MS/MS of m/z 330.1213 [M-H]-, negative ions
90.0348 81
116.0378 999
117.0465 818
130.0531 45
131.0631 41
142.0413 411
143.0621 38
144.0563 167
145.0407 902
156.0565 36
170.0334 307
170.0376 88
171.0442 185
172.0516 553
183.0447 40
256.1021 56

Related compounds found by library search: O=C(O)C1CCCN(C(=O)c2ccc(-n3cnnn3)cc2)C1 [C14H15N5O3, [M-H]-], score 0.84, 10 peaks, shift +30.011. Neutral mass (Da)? 331.1281. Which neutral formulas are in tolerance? C9H23Cl2N7O2 (-1.4 ppm), C15H17N5O4 (+1.6 ppm), C13H25ClF2NO2P (+1.9 ppm), C8H14F5N9 (-2.0 ppm), C9H19F2N5O6 (-5.3 ppm); 50 CHNOPSFCl formulas within 10 ppm. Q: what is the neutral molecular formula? C15H17N5O4. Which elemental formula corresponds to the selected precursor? C15H16N5O4-. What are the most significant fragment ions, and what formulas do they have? 183.0447 C12H7O2-, 130.0531 C5H8NO3-, 90.0348 C6H4N-. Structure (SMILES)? O=C(O)CN(C(=O)c1ccc(-n2cnnn2)cc1)C1CCOCC1. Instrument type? Bruker timsTOF Pro 2. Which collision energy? 60 eV. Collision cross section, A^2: 182.8.
